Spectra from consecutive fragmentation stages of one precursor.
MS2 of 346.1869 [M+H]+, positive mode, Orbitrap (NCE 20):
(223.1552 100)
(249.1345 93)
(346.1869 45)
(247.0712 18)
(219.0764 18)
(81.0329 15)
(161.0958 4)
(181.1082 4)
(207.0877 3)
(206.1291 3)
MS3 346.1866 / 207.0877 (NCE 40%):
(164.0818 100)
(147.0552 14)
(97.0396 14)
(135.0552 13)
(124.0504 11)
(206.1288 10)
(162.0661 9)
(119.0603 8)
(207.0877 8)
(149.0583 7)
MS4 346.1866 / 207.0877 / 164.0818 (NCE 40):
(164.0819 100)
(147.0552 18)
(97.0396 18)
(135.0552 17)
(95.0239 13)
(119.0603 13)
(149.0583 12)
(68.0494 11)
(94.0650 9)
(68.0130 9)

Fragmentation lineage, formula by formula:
C17H24N5O3+, minus C8H13NO gives C9H11N4O2+, minus CHNO gives C8H10N3O+
formula	C17H23N5O3
smiles	CCCOc1nccnc1N1CCC(NC(=O)NCc2ccco2)C1
name	1-[(FURAN-2-YL)METHYL]-3-[1-(3-PROPOXYPYRAZIN-2-YL)PYRROLIDIN-3-YL]UREA
